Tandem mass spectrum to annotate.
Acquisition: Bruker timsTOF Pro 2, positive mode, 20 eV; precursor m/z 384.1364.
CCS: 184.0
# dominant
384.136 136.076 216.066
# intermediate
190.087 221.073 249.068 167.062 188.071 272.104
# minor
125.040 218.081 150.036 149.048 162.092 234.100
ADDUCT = [M+H]+
NEUTRAL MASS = 383.1281
PRECURSOR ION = C20H19FN3O4+
FRAGMENTS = 249.068 C12H10FN2O3+, 221.073 C11H10FN2O2+, 136.076 C8H10NO+
FORMULA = C20H18FN3O4
RDBE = 13
GROUPS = lactam, methoxy, benzene ring, aryl fluoride
SMILES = COc1ccc(N2CC(c3nc(COc4cccc(F)c4)no3)CC2=O)cc1
